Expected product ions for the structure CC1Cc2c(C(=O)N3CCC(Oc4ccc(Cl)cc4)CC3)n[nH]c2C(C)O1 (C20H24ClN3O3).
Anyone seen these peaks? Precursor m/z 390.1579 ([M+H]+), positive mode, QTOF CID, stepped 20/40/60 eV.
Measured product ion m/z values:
mz 84.082 intensity 4 "C5H10N+"
mz 135.056 intensity 53
mz 179.083 intensity 100
mz 208.109 intensity 3
mz 212.085 intensity 6 "C11H15ClNO+"
mz 262.156 intensity 12
mz 390.160 intensity 90 "C20H25ClN3O3+"
Ion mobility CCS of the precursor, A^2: 200.3
